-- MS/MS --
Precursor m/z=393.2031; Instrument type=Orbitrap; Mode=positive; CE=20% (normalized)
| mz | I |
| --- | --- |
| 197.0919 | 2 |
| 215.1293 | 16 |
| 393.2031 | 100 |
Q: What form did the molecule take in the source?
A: [M+H]+
Q: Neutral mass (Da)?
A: 392.1961
Q: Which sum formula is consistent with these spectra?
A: C21H24N6O2
Q: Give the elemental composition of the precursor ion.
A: C21H25N6O2+
Q: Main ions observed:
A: 215.1293 C12H15N4+
Q: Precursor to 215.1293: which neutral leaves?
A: C9H10N2O2
Q: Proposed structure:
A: CC1Cc2c(C(=O)N3CCn4c(Cc5ccccc5)nnc4C3)n[nH]c2C(C)O1
